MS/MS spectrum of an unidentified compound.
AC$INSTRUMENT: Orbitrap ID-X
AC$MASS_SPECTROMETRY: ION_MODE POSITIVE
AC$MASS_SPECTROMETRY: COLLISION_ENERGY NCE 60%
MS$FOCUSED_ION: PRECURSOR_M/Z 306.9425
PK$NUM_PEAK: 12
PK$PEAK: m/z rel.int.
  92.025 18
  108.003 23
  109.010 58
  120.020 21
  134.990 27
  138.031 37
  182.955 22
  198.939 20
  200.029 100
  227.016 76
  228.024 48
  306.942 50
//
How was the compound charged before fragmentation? [M+H]+
Top-ranked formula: C13H7BrO2S
Structure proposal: O=c1cc(-c2cccs2)oc2ccc(Br)cc12
Which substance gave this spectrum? 6-bromo-2-(thiophen-2-yl)-4H-chromen-4-one
